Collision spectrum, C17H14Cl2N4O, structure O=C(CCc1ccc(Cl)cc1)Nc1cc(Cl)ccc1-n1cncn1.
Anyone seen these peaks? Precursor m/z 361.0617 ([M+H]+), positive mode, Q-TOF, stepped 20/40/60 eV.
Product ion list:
77.0394 3.9 = C6H5+, 89.0394 5.0 = C7H5+, 99.0002 2.9, 103.0548 15.6 = C8H7+, 125.0157 100.0 = C7H6Cl+
133.0639 17.4 = C9H9O+, 139.0314 32.0 = C8H8Cl+, 167.0258 2.6 = C9H8ClO+, 168.0329 26.3, 178.0172 7.7 = C8H5ClN3+
195.0438 52.5 = C8H8ClN4+, 343.0520 6.4 = C17H13Cl2N4+, 361.0626 58.6 = C17H15Cl2N4O+
Ion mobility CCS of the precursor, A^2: 175.5
